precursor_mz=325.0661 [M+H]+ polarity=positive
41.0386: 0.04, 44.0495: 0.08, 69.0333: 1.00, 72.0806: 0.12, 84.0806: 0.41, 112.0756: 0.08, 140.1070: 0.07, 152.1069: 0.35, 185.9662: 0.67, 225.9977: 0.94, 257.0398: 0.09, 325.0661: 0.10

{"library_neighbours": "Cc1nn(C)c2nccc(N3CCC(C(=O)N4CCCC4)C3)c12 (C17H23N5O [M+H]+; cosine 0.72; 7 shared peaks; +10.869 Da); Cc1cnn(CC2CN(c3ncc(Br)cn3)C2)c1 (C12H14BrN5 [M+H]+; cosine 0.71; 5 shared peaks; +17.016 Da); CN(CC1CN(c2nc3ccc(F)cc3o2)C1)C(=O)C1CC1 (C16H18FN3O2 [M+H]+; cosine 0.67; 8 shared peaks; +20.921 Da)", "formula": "C13H17BrN4O", "groups": "amide; pyrimidine; aryl bromide", "smiles": "CN(CC1CN(c2ncc(Br)cn2)C1)C(=O)C1CC1", "instrument": "Orbitrap ID-X", "collision_energy": "45% (normalized)"}
